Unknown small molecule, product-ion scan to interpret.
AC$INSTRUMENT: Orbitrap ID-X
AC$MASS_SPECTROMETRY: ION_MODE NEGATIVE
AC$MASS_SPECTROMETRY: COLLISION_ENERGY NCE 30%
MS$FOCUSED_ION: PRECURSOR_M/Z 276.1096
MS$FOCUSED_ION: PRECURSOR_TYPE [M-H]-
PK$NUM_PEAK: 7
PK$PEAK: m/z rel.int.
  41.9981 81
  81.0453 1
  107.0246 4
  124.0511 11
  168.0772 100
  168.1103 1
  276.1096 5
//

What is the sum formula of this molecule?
C12H15N5O3
Putative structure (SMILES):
O=C(Cc1ccn[nH]1)N1CCC(c2n[nH]c(=O)o2)CC1
